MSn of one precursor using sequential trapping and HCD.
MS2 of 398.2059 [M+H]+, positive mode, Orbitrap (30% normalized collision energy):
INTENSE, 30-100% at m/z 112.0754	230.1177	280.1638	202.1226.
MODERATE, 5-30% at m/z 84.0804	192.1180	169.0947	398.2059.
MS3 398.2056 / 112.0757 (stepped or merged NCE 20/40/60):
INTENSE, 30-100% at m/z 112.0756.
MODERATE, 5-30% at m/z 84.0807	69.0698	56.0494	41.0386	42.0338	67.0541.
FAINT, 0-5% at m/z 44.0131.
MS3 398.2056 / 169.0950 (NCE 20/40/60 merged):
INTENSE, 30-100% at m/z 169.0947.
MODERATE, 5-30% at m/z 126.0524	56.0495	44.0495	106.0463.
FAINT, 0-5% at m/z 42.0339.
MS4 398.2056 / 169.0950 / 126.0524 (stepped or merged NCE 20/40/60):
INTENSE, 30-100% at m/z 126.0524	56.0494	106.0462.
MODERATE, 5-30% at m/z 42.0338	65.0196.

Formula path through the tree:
C20H27F3N3O2+, minus C14H17F3N2O gives C6H10NO+
C20H27F3N3O2+, minus C14H15NO2 gives C6H12F3N2+, minus C2H5N gives C4H7F3N+
{"formula": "C20H26F3N3O2", "smiles": "O=C(Cc1ccccc1)N1CCCC(C(=O)N2CCN(CC(F)(F)F)CC2)C1"}
